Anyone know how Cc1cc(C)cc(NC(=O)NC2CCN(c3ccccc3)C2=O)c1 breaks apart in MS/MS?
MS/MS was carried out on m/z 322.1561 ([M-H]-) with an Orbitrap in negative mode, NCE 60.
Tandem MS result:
41.9982 641 CNO-
92.0503 197 C6H6N-
120.0817 999 C8H10N-
